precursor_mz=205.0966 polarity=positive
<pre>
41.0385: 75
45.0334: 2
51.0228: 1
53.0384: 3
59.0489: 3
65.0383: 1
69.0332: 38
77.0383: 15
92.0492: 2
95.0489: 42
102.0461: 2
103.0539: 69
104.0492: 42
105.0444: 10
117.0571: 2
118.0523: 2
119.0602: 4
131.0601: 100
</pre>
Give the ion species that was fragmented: [M+H]+. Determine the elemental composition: C11H12N2O2. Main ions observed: 131.0601 C8H7N2+, 119.0602 C7H7N2+, 77.0383 C6H5+, 69.0332 C4H5O+, 59.0489 C3H7O+, 53.0384 C4H5+, 41.0385 C3H5+. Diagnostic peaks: 77.0383 = phenyl. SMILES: CC(Cn1ncc2ccccc21)C(=O)O. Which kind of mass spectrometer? Orbitrap ID-X. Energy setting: NCE 60%.
